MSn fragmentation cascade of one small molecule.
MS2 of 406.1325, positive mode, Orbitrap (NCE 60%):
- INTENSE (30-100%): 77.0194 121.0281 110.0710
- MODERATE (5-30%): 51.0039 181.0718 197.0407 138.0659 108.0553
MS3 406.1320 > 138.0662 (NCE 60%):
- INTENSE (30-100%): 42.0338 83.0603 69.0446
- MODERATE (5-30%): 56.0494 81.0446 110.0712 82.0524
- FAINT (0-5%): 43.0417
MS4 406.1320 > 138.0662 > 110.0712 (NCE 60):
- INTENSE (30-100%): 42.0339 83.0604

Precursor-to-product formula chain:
C18H18F2N5O4+ -(C12H10F2N2O3)-> C6H8N3O+ -(CO)-> C5H8N3+
- Name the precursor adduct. [M+H]+
- Which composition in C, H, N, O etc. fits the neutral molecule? C18H17F2N5O4
- Structure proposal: c1(C(=O)NCC2(c3nccn3C)NC(=O)NC2=O)ccc(OC2CC2(F)F)cc1
